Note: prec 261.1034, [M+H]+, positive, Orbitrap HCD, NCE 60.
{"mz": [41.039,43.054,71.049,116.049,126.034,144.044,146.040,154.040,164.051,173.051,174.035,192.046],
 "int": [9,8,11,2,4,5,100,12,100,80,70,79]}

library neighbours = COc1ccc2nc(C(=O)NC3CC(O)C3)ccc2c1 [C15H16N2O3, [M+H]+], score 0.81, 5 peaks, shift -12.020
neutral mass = 260.0961
formula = C14H13FN2O2
precursor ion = C14H14FN2O2+
rdbe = 9
smiles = O=C(NC1CCOC1)c1cc(F)cc2cccnc12
